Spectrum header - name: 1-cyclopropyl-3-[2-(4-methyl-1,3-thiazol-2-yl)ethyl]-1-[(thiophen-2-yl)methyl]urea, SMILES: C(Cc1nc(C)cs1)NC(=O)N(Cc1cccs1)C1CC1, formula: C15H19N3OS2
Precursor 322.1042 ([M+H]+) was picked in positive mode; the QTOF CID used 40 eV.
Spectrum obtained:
73.010 3
97.011 100 C5H5S+
99.007 5
113.029 3 C5H7NS+
126.038 63 C6H8NS+
128.033 3
169.044 55 C7H9N2OS+
171.040 3
Ion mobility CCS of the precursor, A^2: 170.3
